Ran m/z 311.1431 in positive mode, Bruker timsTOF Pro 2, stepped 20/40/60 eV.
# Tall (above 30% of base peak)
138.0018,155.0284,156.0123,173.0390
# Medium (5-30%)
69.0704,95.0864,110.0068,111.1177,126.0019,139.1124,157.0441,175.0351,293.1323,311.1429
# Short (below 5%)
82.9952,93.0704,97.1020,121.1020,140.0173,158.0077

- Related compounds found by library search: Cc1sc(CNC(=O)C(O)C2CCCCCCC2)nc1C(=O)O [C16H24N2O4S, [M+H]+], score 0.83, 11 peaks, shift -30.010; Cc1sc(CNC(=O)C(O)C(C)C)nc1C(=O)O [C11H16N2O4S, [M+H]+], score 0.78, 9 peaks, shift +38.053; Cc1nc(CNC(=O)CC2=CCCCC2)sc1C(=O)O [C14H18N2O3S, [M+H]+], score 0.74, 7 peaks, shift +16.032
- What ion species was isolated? [M+H]+
- Candidate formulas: C15H22N2O3S (+2.3 ppm), C12H20F6O2 (-3.0 ppm), C9H23N6O2PS (+5.6 ppm); 35 CHNOPSFCl formulas within 10 ppm
- Provide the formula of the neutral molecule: C15H22N2O3S
- Structure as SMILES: Cc1sc(CNC(=O)CC2CCCC(C)C2)nc1C(=O)O
- Record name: 5-methyl-2-{[2-(3-methylcyclohexyl)acetamido]methyl}-1,3-thiazole-4-carboxylic acid
